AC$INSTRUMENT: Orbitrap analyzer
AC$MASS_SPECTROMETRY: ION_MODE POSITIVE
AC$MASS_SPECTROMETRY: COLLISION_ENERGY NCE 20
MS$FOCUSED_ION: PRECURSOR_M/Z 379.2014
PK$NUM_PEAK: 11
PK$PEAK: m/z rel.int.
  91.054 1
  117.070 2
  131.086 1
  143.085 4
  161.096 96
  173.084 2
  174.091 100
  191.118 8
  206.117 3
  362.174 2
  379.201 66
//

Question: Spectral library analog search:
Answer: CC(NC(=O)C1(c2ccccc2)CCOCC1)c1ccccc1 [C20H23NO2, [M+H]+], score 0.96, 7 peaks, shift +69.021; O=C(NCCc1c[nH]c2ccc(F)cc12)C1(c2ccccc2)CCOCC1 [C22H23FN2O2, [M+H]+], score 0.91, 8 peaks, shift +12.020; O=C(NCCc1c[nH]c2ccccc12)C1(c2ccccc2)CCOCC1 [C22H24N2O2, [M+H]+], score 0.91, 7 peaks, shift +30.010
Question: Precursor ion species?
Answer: [M+H]+
Question: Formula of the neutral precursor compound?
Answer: C23H26N2O3
Question: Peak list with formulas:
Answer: 206.117 C12H16NO2+, 191.118 C11H15N2O+, 174.091 C11H12NO+, 161.096 C11H13O+, 143.085 C11H11+
Question: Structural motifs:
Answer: amide, methoxy, benzene ring, indole
Question: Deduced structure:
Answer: c1cc(OC)cc2c(CCNC(=O)C3(c4ccccc4)CCOCC3)c[nH]c12
